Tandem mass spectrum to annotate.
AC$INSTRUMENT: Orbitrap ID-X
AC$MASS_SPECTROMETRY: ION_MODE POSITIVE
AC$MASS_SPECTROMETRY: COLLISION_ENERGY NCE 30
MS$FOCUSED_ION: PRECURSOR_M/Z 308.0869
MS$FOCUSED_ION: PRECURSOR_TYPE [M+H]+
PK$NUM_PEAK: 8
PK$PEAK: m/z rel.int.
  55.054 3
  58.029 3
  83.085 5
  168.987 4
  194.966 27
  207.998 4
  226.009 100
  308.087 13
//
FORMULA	C16H18ClNOS
SMILES	CN(C(=O)c1sc2ccccc2c1Cl)C1CCCCC1
